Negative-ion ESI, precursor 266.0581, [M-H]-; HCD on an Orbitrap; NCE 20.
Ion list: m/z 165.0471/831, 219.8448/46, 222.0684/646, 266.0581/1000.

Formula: C13H14ClNO3
Groups: carboxylic acid, lactam, benzene ring, aryl chloride
Smiles: C1CC(C(=O)O)C(c2cccc(Cl)c2)N(C)C1=O
